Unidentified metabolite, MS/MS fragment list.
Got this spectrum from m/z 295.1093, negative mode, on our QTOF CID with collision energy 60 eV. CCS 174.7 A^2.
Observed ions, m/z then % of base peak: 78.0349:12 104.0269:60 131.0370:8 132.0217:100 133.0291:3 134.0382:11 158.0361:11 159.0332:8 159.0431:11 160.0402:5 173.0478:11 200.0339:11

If [M-H]- is correct, the neutral compound is 295.1093 + 1.0073 = 296.1166 Da.
Considering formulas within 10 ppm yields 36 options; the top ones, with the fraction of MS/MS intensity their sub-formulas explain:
C10H16N8OS -0.7 ppm, 100%
C17H16N2O3 +1.6 ppm, 100%
C12H17ClN6O +4.5 ppm, 100%
Tied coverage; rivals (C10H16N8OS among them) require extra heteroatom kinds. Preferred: C17H16N2O3, +1.6 ppm, RDBE 11.
Main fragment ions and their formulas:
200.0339 C11H6NO3-, loss of C6H9N
159.0431 C10H7O2-, loss of C7H8N2O
132.0217 C8H4O2-, loss of C9H11N2O
104.0269 C7H4O-, loss of C10H11N2O2
78.0349 C5H4N-, loss of C12H11NO3
Putative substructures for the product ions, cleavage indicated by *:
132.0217 *Oc1cccc2cc(*)oc12
78.0349 *c1cccnc1
Output: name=N-[1-(7-methoxy-1-benzofuran-2-yl)ethyl]pyridine-3-carboxamide; formula=C17H16N2O3; smiles=COc1cccc2cc(C(C)NC(=O)c3cccnc3)oc12
